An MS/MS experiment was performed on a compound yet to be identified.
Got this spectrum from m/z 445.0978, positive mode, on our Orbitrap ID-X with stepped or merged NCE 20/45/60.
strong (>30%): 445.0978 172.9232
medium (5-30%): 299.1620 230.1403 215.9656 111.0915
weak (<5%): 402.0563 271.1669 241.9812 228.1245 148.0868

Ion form [M+H]+; neutral M computed as 445.0978 - 1.0073 = 444.0905.
The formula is C19H21BrN6O2 (-0.9 ppm, RDBE 12).
Main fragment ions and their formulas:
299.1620 C15H19N6O+, loss of C4H3BrO
241.9812 C9H9BrNO2+, loss of C10H13N5
230.1403 C12H16N5+, loss of C7H6BrNO2
215.9656 C7H7BrNO2+, loss of C12H15N5
172.9232 C5H2BrO2+, loss of C14H20N6
111.0915 C6H11N2+, loss of C13H11BrN4O2
Here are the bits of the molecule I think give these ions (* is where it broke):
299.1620 *C(=O)N1CCN(c2ccc(-n3nc(C)c(C)c3C)nn2)CC1
241.9812 *CCN(CC*)C(=O)c1ccc(Br)o1
172.9232 *C(=O)c1ccc(Br)o1
111.0915 *n1nc(C)c(C)c1C
Structure: Cc1nn(-c2ccc(N3CCN(C(=O)c4ccc(Br)o4)CC3)nn2)c(C)c1C (C19H21BrN6O2).
